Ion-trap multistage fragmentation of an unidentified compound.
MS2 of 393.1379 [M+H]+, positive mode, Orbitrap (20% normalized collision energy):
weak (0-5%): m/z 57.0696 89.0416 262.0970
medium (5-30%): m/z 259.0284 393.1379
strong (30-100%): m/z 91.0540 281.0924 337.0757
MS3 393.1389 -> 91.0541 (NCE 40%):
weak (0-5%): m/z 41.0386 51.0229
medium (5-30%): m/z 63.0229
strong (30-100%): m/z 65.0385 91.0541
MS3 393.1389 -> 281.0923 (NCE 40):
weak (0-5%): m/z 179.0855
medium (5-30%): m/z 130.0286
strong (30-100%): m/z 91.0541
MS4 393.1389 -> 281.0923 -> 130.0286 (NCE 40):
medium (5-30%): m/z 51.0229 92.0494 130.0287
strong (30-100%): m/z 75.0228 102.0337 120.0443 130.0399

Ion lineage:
C21H21N4O2S+ -(C14H14N4O2S)-> C7H7+
FORMULA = C21H20N4O2S
SMILES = CCC(C)Sc1nnc(-c2nn(Cc3ccccc3)c(=O)c3ccccc23)o1
